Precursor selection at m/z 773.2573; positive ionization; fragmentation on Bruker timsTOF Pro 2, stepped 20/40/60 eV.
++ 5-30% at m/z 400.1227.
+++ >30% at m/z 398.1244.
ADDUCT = [2M+Na]+
FORMULA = C19H22ClN3O3
RDBE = 10
